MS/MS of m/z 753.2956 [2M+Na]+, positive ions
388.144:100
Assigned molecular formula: C21H20FN3O2
Which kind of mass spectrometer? Bruker timsTOF Pro 2
CE: stepped 20/40/60 eV
CCS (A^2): 267.0
